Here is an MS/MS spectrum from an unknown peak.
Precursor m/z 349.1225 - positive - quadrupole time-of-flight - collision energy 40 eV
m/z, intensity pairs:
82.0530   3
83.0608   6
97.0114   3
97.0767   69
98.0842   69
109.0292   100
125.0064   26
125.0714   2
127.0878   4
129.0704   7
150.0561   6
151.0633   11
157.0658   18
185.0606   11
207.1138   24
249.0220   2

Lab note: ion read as [M+H]+, so M = 349.1225 - 1.0073 = 348.1152 Da.
Formula: C17H20N2O4S, +2.4 ppm, RDBE 9 (one of 94 candidates at 10 ppm).
Explaining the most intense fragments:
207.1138 C11H15N2O2+, loss of C6H6O2S
125.0064 C6H5OS+, loss of C11H16N2O3
109.0292 C6H5O2+, loss of C11H16N2O2S
98.0842 C5H10N2+, loss of C12H11O4S
97.0767 C5H9N2+, loss of C12H12O4S
Annotated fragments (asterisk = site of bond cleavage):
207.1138 *Cc1ccoc1C(=O)N1CCNC(C)C1
109.0292 *Cc1ccoc1C(*)=O
98.0842 *N1CCNC(C)C1
97.0767 *N1CCNC(C)C1
Taken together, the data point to CC1CN(C(=O)c2occc2CS(=O)(=O)c2ccccc2)CCN1 (C17H20N2O4S).
